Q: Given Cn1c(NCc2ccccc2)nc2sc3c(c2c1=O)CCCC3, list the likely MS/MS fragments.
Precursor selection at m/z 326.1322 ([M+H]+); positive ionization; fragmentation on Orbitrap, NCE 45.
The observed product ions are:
#m/z, height
91.0540, 100
207.0460, 6
234.0694, 9
235.0772, 18
326.1316, 4
